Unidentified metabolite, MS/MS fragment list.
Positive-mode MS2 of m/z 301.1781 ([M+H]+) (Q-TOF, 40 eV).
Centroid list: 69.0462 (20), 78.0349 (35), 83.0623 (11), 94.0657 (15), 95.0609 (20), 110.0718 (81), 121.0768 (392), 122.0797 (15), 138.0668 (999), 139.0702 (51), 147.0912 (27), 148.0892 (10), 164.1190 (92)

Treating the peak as [M+H]+ leaves a neutral of 301.1781 - 1.0073 = 300.1708 Da.
22 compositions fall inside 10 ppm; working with C15H20N6O (+3.2 ppm; RDBE 9).
Sub-formulas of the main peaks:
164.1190 C9H14N3+, loss of C6H7N3O
138.0668 C6H8N3O+, loss of C9H13N3
121.0768 C7H9N2+, loss of C8H12N4O
110.0718 C5H8N3+, loss of C10H13N3O
78.0349 C5H4N+, loss of C10H17N5O
Here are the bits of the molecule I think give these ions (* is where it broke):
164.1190 *N1CCN(c2ccccn2)CC1
138.0668 *C(=O)Nc1cc(C)n(C)n1
110.0718 *Nc1cc(C)n(C)n1
78.0349 *c1ccccn1
Record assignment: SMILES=Cc1cc(NC(=O)N2CCN(c3ccccn3)CC2)nn1C; formula=C15H20N6O
